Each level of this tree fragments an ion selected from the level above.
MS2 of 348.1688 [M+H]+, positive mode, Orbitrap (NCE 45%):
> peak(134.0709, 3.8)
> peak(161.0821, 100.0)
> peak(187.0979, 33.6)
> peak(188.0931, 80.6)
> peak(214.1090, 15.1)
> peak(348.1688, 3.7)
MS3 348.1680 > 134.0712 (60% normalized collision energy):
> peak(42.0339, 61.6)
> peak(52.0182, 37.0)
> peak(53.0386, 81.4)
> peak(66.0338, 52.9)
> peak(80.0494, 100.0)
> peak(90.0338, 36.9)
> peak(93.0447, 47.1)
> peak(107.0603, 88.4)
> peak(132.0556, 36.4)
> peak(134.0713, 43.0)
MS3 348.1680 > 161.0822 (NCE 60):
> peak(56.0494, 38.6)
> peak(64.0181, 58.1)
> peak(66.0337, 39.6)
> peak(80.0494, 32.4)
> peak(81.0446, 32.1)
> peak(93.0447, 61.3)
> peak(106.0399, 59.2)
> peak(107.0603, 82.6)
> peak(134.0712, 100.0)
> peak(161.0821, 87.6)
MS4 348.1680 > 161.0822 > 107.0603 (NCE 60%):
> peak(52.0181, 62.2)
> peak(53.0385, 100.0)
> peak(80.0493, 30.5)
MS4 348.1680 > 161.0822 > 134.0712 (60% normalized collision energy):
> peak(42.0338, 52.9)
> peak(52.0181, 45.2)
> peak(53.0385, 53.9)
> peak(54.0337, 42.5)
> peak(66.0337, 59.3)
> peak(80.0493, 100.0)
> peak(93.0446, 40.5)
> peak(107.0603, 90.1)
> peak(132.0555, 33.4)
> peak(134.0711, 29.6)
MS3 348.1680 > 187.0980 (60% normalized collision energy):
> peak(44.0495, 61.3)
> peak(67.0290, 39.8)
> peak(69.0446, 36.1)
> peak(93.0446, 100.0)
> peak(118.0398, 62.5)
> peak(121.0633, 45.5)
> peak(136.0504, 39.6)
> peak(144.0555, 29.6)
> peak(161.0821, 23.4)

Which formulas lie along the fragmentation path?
C17H18N9+ -(C10H10N6)-> C7H8N3+
C17H18N9+ -(C9H9N5)-> C8H9N4+ -(C2H2N2)-> C6H7N2+
C17H18N9+ -(C9H9N5)-> C8H9N4+ -(CHN)-> C7H8N3+
C17H18N9+ -(C7H7N5)-> C10H11N4+
- From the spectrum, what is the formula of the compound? C17H17N9
- 2D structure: c1cnn(-c2cc(N3CCN(c4nccn5nccc45)CC3)ncn2)c1
